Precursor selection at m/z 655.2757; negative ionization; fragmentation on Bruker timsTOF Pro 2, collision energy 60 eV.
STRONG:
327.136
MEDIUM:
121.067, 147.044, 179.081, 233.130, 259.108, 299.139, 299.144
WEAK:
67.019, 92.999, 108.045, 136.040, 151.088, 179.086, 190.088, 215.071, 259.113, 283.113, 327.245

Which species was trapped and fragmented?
[2M-H]-
Determine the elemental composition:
C18H20N2O4
Structure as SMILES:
Cc1ccc(CC(=O)N2CCN(C(=O)c3ccco3)CC2)cc1O
